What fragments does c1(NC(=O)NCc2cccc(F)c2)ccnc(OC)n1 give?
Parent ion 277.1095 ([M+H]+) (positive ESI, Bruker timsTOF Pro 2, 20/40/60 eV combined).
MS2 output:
mz = 83.061, h = 0.022, id = C4H7N2+
mz = 94.040, h = 0.045, id = C4H4N3+
mz = 95.024, h = 0.074, id = C4H3N2O+
mz = 109.041, h = 0.290
mz = 126.067, h = 1.000
mz = 152.046, h = 0.085, id = C6H6N3O2+
mz = 277.110, h = 0.023, id = C13H14FN4O2+
